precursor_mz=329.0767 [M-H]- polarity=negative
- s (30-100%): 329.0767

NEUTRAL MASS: 330.0838
FORMULA: C17H15FN2O2S
INSTRUMENT: Orbitrap ID-X
COLLISION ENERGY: 20% (normalized)
